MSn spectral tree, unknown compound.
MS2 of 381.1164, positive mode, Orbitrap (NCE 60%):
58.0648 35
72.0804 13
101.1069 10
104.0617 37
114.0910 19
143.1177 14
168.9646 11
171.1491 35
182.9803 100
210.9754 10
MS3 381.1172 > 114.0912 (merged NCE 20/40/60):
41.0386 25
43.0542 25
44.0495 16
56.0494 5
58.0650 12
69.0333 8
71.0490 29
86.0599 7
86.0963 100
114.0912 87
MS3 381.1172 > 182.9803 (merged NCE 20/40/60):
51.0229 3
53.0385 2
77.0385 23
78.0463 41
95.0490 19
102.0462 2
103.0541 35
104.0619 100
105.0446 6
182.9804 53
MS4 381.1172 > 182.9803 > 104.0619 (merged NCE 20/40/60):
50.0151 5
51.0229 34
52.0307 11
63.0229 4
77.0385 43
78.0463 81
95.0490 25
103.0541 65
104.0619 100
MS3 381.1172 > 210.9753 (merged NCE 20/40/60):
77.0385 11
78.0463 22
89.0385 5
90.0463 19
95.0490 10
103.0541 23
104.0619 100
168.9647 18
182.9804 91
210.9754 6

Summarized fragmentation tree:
C18H26BrN2O2+ -(C12H14BrNO)-> C6H12NO+
C18H26BrN2O2+ -(C10H18N2O2)-> C8H8Br+ -(Br)-> C8H8+
C18H26BrN2O2+ -(C9H18N2O)-> C9H8BrO+
- Precursor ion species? [M+H]+
- Deduce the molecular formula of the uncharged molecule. C18H25BrN2O2
- What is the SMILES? O=C(CCc1ccccc1Br)N1CCCN(C2CCOC2)CC1
